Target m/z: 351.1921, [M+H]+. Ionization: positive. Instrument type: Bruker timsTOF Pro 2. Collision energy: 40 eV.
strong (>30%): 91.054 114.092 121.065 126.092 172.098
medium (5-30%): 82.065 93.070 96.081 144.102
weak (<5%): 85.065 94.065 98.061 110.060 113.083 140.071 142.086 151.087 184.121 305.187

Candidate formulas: C18H26N2O5 (+1.9 ppm), C19H22N6O (-2.0 ppm), C17H31ClO5 (-3.4 ppm); 43 CHNOPSFCl formulas within 10 ppm
MolecularFormula: C18H26N2O5
What's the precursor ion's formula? C18H27N2O5+
Precursor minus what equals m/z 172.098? C10H13NO2
Identify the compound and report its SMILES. COCC1(C(=O)O)CCCN1CC(=O)N(C)Cc1ccccc1OC
